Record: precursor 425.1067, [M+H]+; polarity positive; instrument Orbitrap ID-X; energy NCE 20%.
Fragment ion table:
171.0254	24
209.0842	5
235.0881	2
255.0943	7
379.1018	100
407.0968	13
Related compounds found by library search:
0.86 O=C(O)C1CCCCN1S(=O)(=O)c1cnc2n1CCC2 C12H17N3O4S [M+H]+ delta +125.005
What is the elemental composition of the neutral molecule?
C20H19ClF2N2O4
Top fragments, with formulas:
407.0968 C20H18ClF2N2O3+, 379.1018 C19H18ClF2N2O2+, 255.0943 C12H13F2N2O2+, 209.0842 C11H14ClN2+, 171.0254 C8H5F2O2+
Resolved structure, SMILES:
O=C(c1ccccc1OC(F)F)N1CCN(C(=O)C(O)c2ccccc2Cl)CC1
